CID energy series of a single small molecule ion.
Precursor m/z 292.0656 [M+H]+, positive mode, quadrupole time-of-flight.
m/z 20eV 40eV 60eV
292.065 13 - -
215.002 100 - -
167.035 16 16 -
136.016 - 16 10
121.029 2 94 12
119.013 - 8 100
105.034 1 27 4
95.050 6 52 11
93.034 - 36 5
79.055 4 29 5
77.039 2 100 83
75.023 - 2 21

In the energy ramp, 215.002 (C8H7O5S+) starts as the base peak and 119.013 (C7H3O2+) ends as it.
Which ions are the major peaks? 215.002 C8H7O5S+; 119.013 C7H3O2+; 105.034 C7H5O+; 95.050 C6H7O+; 93.034 C6H5O+; 79.055 C6H7+; 77.039 C6H5+; 75.023 C6H3+. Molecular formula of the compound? C11H14FNO5S. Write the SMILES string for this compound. O=C(O)c1ccc(S(=O)(=O)N(C)CCF)c(OC)c1.
